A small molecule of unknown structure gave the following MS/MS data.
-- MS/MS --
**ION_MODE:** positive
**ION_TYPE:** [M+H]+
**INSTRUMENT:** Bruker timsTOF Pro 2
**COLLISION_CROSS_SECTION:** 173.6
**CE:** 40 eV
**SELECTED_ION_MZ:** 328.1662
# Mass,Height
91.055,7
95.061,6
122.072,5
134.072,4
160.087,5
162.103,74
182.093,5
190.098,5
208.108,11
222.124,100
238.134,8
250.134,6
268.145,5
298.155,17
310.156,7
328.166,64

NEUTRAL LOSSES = CH2O (formaldehyde) to 298.155
DIAGNOSTIC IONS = 91.055 = benzyl/tropylium
FORMULA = C18H21N3O3
GROUPS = ester; methoxy; benzene ring
SMILES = COC(=O)C1CCn2c(nnc2C2CCOC2c2ccccc2)C1
